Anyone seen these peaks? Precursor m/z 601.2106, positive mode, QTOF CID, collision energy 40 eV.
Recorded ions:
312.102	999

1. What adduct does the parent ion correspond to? [2M+Na]+
2. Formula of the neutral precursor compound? C16H16FNO3
